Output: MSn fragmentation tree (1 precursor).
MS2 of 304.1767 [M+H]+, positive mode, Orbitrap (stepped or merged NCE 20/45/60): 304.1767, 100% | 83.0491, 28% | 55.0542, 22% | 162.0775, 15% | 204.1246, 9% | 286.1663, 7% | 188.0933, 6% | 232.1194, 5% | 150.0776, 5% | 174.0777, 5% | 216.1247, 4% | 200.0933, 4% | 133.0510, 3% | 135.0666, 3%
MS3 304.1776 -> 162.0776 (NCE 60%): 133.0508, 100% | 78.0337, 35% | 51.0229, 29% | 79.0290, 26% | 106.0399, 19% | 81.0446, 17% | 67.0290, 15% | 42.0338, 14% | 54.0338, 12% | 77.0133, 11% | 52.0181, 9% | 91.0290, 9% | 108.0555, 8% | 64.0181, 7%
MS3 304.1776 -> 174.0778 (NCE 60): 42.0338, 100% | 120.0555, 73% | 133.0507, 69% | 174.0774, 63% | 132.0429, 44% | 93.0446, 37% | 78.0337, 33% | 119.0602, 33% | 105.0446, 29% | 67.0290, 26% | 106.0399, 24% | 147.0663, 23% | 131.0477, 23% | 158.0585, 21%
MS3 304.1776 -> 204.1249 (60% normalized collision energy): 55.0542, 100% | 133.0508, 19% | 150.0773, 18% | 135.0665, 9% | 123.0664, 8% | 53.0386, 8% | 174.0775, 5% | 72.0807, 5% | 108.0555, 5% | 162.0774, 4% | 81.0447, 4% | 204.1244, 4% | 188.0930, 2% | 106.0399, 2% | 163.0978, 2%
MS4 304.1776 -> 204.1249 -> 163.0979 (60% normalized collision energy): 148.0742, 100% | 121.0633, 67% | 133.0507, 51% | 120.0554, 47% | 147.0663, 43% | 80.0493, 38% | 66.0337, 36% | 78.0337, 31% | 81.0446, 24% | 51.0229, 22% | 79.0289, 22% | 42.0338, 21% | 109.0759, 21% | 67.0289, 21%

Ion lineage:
C15H22N5O2+ -(C8H14O2)-> C7H8N5+
C15H22N5O2+ -(C7H14O2)-> C8H8N5+
C15H22N5O2+ -(C5H8O2)-> C10H14N5+ -(C2H3N)-> C8H11N4+
FORMULA: C15H21N5O2
SMILES: C12(CCOC1)CN(c1ncnc3c1cnn3C)CC(C)(C)O2
